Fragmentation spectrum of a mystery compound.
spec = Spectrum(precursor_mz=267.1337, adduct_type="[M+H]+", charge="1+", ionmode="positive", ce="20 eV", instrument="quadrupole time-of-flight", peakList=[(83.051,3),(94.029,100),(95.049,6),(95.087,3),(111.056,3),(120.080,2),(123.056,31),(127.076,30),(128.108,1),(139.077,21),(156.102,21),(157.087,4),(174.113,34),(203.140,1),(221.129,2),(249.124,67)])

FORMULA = C13H18N2O4
SMILES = O=C(NCC(C(=O)O)C1CCOCC1)c1ccc[nH]1
